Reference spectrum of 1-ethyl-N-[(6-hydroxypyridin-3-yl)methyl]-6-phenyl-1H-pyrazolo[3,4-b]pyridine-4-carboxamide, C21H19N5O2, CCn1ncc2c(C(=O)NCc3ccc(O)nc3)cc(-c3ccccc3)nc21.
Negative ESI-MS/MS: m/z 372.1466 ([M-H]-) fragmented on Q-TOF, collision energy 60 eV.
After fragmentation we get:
M/Z | Rel. Int. % | Ion
:-: | :-: | :-:
89.0134 | 9 | 
94.0294 | 60 | C5H4NO-
116.0260 | 51 | 
164.0500 | 33 | 
165.0554 | 18 | 
180.0684 | 48 | 
192.0551 | 30 | C12H6N3-
193.0642 | 100 | 
194.0721 | 75 | C12H8N3-
195.0936 | 41 | 
221.0908 | 8 | 
222.1015 | 43 | 
Collision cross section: 200.4
